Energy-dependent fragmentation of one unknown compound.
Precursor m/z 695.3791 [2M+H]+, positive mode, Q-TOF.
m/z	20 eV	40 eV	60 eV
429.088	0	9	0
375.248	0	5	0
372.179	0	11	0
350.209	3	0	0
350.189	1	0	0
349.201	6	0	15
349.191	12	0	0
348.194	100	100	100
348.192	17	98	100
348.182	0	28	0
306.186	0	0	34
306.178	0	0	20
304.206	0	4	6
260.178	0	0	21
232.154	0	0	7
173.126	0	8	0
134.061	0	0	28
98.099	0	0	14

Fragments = 348.192 C18H26N3O4+; 260.178 C15H22N3O+; 134.061 C8H8NO+
Formula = C18H25N3O4
Smiles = CC(=O)N(CC(=O)O)C1CCCN(C(=O)Cc2ccc(C)nc2)CC1
